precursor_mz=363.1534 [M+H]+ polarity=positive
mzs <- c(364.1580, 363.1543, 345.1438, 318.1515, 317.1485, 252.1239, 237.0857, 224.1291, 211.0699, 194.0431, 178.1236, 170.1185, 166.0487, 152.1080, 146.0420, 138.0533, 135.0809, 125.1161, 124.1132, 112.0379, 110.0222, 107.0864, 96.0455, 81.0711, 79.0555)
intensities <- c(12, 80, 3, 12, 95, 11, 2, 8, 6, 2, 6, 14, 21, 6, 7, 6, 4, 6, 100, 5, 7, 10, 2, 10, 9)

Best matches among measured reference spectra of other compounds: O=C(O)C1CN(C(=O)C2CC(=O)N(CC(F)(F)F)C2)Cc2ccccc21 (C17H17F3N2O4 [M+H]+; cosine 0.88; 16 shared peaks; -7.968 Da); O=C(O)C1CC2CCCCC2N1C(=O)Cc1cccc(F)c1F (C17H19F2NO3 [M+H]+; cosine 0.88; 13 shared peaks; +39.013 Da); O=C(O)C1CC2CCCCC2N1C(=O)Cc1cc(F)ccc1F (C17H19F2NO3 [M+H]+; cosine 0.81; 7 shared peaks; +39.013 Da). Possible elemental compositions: C19H23FN2O2S (-0.8 ppm), C11H27N2O9P (+2.0 ppm), C16H21F3N2O4 (+2.2 ppm), C24H20F2O (-5.8 ppm), C11H19F5N6O2 (-7.8 ppm); 91 CHNOPSFCl formulas within 10 ppm. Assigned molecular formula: C16H21F3N2O4. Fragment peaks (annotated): 317.1485 C15H20F3N2O2+; 252.1239 C13H18NO4+; 211.0699 C7H10F3N2O2+; 170.1185 C9H16NO2+; 138.0533 C5H7F3N+; 124.1132 C8H14N+; 110.0222 C3H3F3N+; 81.0711 C6H9+. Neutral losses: CH2O2 (formic acid (or H2O + CO)) to 317.1485. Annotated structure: O=C(O)C1CC2CCCCC2N1C(=O)C1CC(=O)N(CC(F)(F)F)C1. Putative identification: 1-[5-oxo-1-(2,2,2-trifluoroethyl)pyrrolidine-3-carbonyl]-octahydro-1H-indole-2-carboxylic acid. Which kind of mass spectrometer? Bruker timsTOF Pro 2. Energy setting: 20/40/60 eV combined. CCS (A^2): 179.0.
